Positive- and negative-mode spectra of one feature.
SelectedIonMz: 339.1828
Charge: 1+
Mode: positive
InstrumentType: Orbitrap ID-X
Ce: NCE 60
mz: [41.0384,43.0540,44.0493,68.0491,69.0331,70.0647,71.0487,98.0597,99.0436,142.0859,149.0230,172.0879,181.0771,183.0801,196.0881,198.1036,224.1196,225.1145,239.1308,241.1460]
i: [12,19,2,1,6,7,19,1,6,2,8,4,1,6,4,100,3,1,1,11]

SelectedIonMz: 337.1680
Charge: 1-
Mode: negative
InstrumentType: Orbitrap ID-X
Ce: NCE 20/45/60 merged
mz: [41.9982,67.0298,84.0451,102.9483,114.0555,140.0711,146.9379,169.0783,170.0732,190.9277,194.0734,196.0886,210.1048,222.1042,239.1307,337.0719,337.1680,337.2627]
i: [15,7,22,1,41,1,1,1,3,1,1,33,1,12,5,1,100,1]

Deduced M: 338.1755 from 339.1828 as [M+H]+, 338.1753 from 337.1680 as [M-H]-.
Which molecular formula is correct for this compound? C16H23FN4O3
Main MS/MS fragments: from the [M-H]- precursor, 196.0886 C9H11FN3O-, 114.0555 C5H8NO2-, 84.0451 C4H6NO-, 41.9982 CNO-
Enter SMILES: CC(C)c1nc(N2CCN(C(=O)C3CCOC3)CC2)[nH]c(=O)c1F
